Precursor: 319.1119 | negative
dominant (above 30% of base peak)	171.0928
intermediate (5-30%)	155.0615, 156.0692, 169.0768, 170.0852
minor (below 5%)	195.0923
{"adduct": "[M-H]-", "formula": "C16H20N2O3S", "groups": "carboxylic acid; benzene ring; pyridine", "smiles": "Cc1c(C)ccc2c(NCCS(=O)CC)c(C(=O)O)cnc12", "instrument": "Bruker timsTOF Pro 2", "collision_energy": "60 eV", "ccs": "189.5"}
